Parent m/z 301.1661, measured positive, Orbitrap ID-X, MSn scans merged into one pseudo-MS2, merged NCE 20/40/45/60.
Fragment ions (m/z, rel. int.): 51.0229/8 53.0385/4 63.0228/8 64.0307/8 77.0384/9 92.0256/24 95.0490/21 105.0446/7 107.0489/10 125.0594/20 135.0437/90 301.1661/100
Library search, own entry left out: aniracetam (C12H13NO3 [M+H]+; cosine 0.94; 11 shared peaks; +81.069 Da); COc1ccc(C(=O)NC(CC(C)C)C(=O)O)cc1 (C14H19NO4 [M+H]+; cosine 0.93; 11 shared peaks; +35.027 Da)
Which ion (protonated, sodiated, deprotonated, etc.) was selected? [M+H]+
Anyone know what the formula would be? C16H20N4O2
Which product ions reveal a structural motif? 135.0437 = methylenedioxybenzyl or methoxybenzoyl; 77.0384 = phenyl
Can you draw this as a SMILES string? COc1cccc(C(=O)N2CCn3c(nnc3C(C)C)C2)c1
Which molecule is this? 7-(3-METHOXYBENZOYL)-3-(PROPAN-2-YL)-5H,6H,7H,8H-[1,2,4]TRIAZOLO[4,3-A]PYRAZINE
